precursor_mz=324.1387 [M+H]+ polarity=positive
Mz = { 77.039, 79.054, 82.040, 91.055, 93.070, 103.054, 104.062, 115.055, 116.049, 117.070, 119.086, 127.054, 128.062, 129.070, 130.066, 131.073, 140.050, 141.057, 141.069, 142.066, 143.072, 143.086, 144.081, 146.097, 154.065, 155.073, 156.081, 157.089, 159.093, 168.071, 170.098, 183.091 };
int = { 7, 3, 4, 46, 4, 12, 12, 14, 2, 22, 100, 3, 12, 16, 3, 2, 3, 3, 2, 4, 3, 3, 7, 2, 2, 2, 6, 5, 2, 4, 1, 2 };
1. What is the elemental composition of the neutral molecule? C15H21N3O3S
2. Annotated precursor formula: C15H22N3O3S+
3. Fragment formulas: 119.086 C9H11+; 117.070 C9H9+; 91.055 C7H7+
4. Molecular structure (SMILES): CCCn1c(CO)nnc1S(=O)(=O)Cc1c(C)cccc1C
5. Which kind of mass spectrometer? Bruker timsTOF Pro 2
6. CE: 60 eV
7. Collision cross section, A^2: 171.0
